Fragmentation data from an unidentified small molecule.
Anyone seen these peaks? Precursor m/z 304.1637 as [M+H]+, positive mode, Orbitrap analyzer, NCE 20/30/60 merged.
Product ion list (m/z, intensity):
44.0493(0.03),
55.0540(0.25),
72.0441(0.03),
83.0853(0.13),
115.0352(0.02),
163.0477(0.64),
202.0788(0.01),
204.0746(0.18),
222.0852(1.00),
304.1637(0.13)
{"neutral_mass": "303.1558", "precursor_ion": "C14H21F3N3O+", "fragments": "222.0852 C8H11F3N3O+, 163.0477 C6H6F3N2+, 55.0540 C4H7+", "formula": "C14H20F3N3O", "rdbe": "5", "groups": "amide, pyrazole, trifluoromethyl", "smiles": "Cc1cc(C(F)(F)F)nn1CC(=O)N(C)C1CCCCC1"}
